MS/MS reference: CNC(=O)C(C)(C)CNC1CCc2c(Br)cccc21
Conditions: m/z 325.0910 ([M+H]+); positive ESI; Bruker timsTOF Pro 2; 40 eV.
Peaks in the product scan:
[194.9812,16%](C9H8Br+) [131.1183,6%](C6H15N2O+) [116.0624,100%](C9H8+) [115.0547,6%](C9H7+) [114.0917,11%](C6H12NO+) [100.0759,3%](C5H10NO+) [84.0804,3%](C5H10N+) [72.0810,5%](C4H10N+)
Ion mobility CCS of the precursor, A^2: 170.6
